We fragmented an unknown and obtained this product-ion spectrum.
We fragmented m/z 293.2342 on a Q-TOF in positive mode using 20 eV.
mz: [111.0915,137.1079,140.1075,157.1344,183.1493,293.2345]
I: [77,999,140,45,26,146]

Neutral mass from [M+H]+: 293.2342 - 1.0073 = 292.2269 Da.
Against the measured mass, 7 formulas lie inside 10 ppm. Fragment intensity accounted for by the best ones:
C13H29FN4O2 -1.8 ppm, 3%
C16H28N4O +2.1 ppm, 100%
C9H25FN10 +7.4 ppm, 19%
Note: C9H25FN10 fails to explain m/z 157.1344, but C16H28N4O accounts for it as C8H17N2O+.
Fragment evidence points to C16H28N4O; deviation +2.1 ppm, 5 rings plus double bonds.
So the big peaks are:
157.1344 C8H17N2O+, loss of C8H12N2
140.1075 C8H14NO+, loss of C8H15N3
137.1079 C8H13N2+, loss of C8H16N2O
111.0915 C6H11N2+, loss of C10H18N2O
Conclusion: 2-(1-methylpiperidin-4-yl)-N-[1-(1,3,5-trimethyl-1H-pyrazol-4-yl)ethyl]acetamide, C16H28N4O, C(=O)(CC1CCN(C)CC1)NC(C)c1c(C)nn(C)c1C.
Positional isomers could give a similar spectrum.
